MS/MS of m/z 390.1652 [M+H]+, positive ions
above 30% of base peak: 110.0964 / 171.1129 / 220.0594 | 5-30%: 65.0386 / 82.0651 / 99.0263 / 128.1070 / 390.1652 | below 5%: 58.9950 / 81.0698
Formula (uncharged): C20H24FN3O2S. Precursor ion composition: C20H25FN3O2S+. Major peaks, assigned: 220.0594 C12H11FNS+, 171.1129 C8H15N2O2+, 128.1070 C7H14NO+, 110.0964 C7H12N+, 82.0651 C5H8N+, 81.0698 C6H9+, 65.0386 C5H5+. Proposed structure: CC(C)(NC(=O)OC1CN2CCC1CC2)c1csc(-c2ccc(F)cc2)n1. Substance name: Ibiglustat. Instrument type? Orbitrap ID-X. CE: stepped or merged NCE 20/30/45/60.
